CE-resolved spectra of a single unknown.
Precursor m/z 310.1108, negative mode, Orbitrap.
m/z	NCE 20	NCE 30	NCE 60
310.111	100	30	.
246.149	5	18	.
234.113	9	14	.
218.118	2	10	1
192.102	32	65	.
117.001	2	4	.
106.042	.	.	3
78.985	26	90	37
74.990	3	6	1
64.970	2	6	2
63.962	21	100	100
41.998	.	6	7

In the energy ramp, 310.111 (C15H20NO4S-) starts as the base peak and 63.962 (O2S-) ends as it.
adduct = [M-H]-
formula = C15H21NO4S
smiles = CCCCOc1ccc(C(=O)NC2CCS(=O)(=O)C2)cc1
